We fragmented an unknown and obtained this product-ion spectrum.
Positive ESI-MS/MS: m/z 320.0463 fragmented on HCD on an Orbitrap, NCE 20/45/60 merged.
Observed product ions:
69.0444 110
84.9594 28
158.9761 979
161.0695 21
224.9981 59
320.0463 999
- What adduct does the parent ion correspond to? [M+H]+
- Mass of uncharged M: 319.0392
- Precursor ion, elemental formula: C14H12Cl2N5+
- Note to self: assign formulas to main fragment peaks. 158.9761 C7H5Cl2+, 69.0444 C3H5N2+
- What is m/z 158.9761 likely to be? C7H5Cl2+
- Determine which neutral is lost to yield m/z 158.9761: C7H7N5
- Assigned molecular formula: C14H11Cl2N5
- Unsaturation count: 11
- Please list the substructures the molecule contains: aniline nitrogen, benzene ring, imidazole, pyrimidine, aryl chloride
- Assigned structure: Clc1ccc(CNc2cc(-n3ccnc3)ncn2)c(Cl)c1
